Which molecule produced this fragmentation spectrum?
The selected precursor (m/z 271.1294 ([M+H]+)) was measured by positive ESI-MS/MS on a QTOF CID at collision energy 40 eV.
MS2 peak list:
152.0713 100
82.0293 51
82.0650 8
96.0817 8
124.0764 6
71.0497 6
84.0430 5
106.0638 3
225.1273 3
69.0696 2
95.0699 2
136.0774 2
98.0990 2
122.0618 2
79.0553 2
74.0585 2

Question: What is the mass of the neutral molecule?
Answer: 270.1216
Question: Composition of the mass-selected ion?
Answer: C12H19N2O5+
Question: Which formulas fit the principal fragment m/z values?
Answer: 152.0713 C8H10NO2+; 82.0650 C5H8N+; 82.0293 C4H4NO+
Question: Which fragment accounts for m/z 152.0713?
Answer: C8H10NO2+
Question: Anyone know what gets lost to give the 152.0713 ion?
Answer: C4H9NO3
Question: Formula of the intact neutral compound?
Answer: C12H18N2O5
Question: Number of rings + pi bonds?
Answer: 5
Question: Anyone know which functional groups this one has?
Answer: carboxylic acid, amide, alcohol
Question: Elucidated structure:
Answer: CC(C)c1onc(C)c1C(=O)NCC(C)(O)C(=O)O
